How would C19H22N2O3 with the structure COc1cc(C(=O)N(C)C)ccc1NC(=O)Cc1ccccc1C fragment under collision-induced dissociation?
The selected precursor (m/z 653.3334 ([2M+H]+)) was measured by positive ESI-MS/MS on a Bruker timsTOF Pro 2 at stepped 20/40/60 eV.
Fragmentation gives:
1) 72.044 8
2) 105.070 4
3) 150.056 12
4) 195.114 28
5) 282.112 8
6) 327.171 100
